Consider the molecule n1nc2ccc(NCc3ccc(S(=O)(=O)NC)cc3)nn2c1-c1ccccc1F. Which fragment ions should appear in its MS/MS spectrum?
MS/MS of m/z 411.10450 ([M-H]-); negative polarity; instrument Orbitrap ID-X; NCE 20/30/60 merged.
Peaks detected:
(64.01871 8) / (133.07673 5) / (134.04057 14) / (165.04514 27) / (185.05152 4) / (197.03875 5) (C8H9N2O2S-) / (213.05800 100) (C11H6FN4-) / (411.10485 14) (C19H16FN6O2S-)
